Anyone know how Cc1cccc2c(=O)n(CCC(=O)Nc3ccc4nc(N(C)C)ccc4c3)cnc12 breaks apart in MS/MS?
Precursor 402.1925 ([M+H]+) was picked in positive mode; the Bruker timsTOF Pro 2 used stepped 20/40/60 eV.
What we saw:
up to 5%: 198.0787
5 to 30%: 145.0765 [C9H9N2+] 172.0875 [C10H10N3+] 173.0949 187.1103 188.1180 [C11H14N3+] 199.0872 [C12H11N2O+] 215.0818 [C12H11N2O2+] 227.1057
over 30%: 161.0715 [C9H9N2O+] 242.1291 [C14H16N3O+] 402.1933 [C23H24N5O2+]
Ion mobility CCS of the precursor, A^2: 206.4
